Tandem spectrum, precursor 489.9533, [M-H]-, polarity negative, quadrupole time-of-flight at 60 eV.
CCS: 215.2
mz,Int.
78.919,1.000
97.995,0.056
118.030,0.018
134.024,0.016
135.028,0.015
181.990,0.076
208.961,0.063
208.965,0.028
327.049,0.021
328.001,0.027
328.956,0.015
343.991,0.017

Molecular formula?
C19H14BrN3O4S2
SMILES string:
Cc1c(C(=O)Nc2ccc(S(=O)(=O)Nc3nccs3)cc2)oc2ccc(Br)cc12
What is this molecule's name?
5-bromo-3-methyl-N-{4-[(1,3-thiazol-2-yl)sulfamoyl]phenyl}-1-benzofuran-2-carboxamide
